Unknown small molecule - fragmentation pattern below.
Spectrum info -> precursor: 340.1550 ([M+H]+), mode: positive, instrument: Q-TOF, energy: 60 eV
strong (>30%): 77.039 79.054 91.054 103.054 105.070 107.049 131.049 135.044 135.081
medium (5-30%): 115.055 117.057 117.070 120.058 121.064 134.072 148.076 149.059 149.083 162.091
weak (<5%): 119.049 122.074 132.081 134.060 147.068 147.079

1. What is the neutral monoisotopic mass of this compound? 339.1471
2. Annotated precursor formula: C20H22NO4+
3. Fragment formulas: 135.081 C9H11O+, 105.070 C8H9+, 103.054 C8H7+
4. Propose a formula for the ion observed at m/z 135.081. C9H11O+
5. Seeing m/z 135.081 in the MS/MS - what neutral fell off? C11H11NO3
6. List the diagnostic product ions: 107.049 = hydroxybenzyl; 91.054 = benzyl/tropylium; 77.039 = phenyl
7. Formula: C20H21NO4
8. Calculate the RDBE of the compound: 11
9. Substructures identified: carboxylic acid; amide; methoxy; benzene ring
10. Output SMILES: COc1ccc2c(c1)CN(C(=O)CCc1ccc(C(=O)O)cc1)CC2
